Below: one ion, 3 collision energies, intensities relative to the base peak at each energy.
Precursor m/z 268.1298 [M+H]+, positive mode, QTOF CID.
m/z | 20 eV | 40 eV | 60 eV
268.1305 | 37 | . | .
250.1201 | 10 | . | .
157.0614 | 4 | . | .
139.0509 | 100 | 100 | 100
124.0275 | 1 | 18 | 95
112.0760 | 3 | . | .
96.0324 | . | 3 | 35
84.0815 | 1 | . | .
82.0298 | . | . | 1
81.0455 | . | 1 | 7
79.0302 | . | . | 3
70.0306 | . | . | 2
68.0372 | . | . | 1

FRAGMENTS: 139.0509 C6H7N2O2+, 124.0275 C5H4N2O2+, 96.0324 C4H4N2O+
FORMULA: C12H17N3O4
SMILES: COc1cc(C(=O)N2CCCC(C(=O)O)C2)nn1C
